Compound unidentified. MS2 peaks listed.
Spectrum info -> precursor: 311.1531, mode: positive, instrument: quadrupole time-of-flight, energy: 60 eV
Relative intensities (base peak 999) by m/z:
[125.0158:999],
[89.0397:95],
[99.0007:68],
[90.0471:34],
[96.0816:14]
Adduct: [M+H]+
Formula: C16H23ClN2O2
Groups: amide, alcohol, tertiary amine, benzene ring, piperidine, aryl chloride
Name: 2-{1-[(3-chlorophenyl)methyl]-3-hydroxypiperidin-3-yl}-N,N-dimethylacetamide
Smiles: CN(C)C(=O)CC1(O)CCCN(Cc2cccc(Cl)c2)C1
